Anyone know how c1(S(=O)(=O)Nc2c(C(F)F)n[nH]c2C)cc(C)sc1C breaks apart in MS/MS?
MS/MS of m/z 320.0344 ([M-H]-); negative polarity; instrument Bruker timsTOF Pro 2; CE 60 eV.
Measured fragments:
64.007:5 97.012:9 106.041:4 109.012:9 110.019:26 111.027:100 141.045:5 143.000:9 148.023:7 168.057:6 182.072:9 200.029:7
